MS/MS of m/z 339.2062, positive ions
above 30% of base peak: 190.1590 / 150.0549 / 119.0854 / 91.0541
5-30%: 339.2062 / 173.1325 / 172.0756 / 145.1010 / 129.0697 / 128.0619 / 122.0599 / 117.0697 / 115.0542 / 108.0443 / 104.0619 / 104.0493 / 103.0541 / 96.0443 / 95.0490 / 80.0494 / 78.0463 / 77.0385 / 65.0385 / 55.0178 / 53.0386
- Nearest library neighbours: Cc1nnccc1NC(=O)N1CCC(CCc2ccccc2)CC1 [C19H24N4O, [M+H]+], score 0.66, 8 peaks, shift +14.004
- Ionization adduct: [M+H]+
- What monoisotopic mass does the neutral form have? 338.1994
- Formula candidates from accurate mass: C11H24F2N8O2 (-0.3 ppm), C18H30ClF3 (+0.3 ppm), C21H26N2O2 (-1.5 ppm), C18H27FN2O3 (-4.9 ppm), C15H31ClN2O4 (+5.0 ppm); 15 CHNOPSFCl formulas within 5 ppm
- Which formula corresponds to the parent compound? C21H26N2O2
- Notable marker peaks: 91.0541 = benzyl/tropylium
- Groups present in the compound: amide; benzene ring; pyridine; piperidine
- Proposed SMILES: CCc1ccc(C2CCCN(C(=O)CCc3ccc(=O)[nH]c3)C2)cc1
- Instrument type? Orbitrap ID-X, MSn scans merged into one pseudo-MS2
- Which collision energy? NCE 20/40/45/60 merged
